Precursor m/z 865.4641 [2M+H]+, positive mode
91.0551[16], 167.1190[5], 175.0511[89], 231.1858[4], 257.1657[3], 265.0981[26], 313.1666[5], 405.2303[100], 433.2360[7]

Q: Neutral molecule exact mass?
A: 432.2274
Q: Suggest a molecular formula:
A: C24H28N6O2
Q: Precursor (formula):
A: C48H57N12O4+
Q: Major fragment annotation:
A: 313.1666 C17H21N4O2+; 231.1858 C15H23N2+; 167.1190 C9H15N2O+; 91.0551 C7H7+
Q: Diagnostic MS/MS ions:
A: 91.0551 = benzyl/tropylium
Q: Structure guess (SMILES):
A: COc1ccc(C(=O)N2CCC3(CCN(Cc4ccccc4)C3)CC2)cc1-n1cnnn1
Q: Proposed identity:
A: 2-benzyl-8-[4-methoxy-3-(1H-1,2,3,4-tetrazol-1-yl)benzoyl]-2,8-diazaspiro[4.5]decane
Q: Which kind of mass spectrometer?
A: Bruker timsTOF Pro 2
Q: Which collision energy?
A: 60 eV
Q: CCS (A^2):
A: 285.1
